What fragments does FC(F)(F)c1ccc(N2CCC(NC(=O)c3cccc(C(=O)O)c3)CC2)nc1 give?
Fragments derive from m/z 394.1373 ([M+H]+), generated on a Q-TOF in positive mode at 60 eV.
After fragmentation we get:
strong (>30%): 121.029 149.024 [C8H5O3+] 175.048 [C7H6F3N2+]
medium (5-30%): 65.039 [C5H5+] 93.034 [C6H5O+] 146.022 [C6H3F3N+] 148.038 [C6H5F3N+] 201.064 [C9H8F3N2+]
weak (<5%): 126.015 [C6H2F2N+] 131.061 132.069 [C8H8N2+] 173.032 [C7H4F3N2+] 181.058 [C9H7F2N2+] 187.048 [C8H6F3N2+] 229.095 [C11H12F3N2+]
CCS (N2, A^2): 192.5
